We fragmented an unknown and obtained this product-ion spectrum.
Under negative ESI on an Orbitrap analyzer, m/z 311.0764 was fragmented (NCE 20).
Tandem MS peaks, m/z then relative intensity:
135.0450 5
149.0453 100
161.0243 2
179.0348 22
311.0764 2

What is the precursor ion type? [M-H]-
Composition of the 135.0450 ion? C8H7O2-
Which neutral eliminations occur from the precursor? C9H6O3 (a caffeoyl unit) to 149.0453
Empirical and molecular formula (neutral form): C14H16O8
How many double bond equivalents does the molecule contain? 7
Likely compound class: Cinnamic acids and derivatives / Hydroxycinnamic acids and derivatives
Which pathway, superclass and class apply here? Shikimates and Phenylpropanoids; Phenylpropanoids (C6-C3)
Key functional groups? carboxylic acid, ester, phenol, alcohol, benzene ring
Please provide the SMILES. CC(O)(C(=O)O)C(O)COC(=O)C=Cc1ccc(O)c(O)c1
Proposed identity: 4-[(E)-3-(3,4-dihydroxyphenyl)prop-2-enoyl]oxy-2,3-dihydroxy-2-methylbutanoic acid
Name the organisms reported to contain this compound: Bidens pilosa
